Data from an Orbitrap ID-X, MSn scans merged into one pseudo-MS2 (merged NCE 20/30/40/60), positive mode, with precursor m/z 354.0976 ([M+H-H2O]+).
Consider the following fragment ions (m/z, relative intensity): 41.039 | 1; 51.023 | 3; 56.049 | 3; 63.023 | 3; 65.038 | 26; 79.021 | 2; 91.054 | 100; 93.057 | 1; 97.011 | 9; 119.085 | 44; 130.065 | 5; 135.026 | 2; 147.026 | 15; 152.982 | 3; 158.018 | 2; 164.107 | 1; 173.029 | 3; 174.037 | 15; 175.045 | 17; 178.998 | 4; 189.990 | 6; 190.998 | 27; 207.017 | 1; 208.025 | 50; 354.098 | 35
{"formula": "C20H21NO2S2", "groups": "amide; alcohol; benzene ring; thiophene", "smiles": "CCC(C(=O)NCc1ccc(C(O)c2ccsc2)s1)c1ccccc1"}
